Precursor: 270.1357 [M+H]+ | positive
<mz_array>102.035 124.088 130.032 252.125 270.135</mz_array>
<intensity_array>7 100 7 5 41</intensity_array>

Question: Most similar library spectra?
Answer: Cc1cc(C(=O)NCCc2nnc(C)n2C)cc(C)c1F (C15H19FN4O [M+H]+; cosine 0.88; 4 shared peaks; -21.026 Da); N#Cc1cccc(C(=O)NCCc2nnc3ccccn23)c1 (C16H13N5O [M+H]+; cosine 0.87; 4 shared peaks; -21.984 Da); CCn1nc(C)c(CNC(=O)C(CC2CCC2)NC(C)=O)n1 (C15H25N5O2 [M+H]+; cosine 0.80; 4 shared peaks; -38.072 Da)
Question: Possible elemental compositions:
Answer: C14H15N5O (+2.8 ppm), C12H20N3O2P (-3.3 ppm), C14H23NS2 (+4.6 ppm), C8H17F2N5O3 (-5.7 ppm), C11H19N5OS (-9.7 ppm); 16 CHNOPSFCl formulas within 10 ppm
Question: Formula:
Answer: C14H15N5O
Question: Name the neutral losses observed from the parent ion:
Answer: H2O (water) to 252.125
Question: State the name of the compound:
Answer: 3-cyano-N-[2-(4,5-dimethyl-4H-1,2,4-triazol-3-yl)ethyl]benzamide
Question: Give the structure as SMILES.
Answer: Cc1nnc(CCNC(=O)c2cccc(C#N)c2)n1C
Question: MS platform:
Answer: Bruker timsTOF Pro 2
Question: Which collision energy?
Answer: stepped 20/40/60 eV
Question: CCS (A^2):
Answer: 170.3
